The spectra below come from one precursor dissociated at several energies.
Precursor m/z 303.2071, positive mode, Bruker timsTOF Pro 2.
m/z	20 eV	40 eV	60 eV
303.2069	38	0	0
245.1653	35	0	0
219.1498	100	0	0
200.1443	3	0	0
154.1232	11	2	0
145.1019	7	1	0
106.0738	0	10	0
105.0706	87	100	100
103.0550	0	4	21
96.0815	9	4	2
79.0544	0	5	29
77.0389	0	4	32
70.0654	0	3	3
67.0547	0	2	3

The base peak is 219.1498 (C13H19N2O+) when the collision energy is low and 105.0706 (C8H9+) when it is high.
adduct: [M+H]+
fragments: 245.1653 C15H21N2O+; 219.1498 C13H19N2O+; 154.1232 C9H16NO+; 105.0706 C8H9+; 103.0550 C8H7+; 79.0544 C6H7+; 77.0389 C6H5+
formula: C18H26N2O2
smiles: Cc1cccc(CNC(=O)CN(C2CC2)C2(CO)CCC2)c1
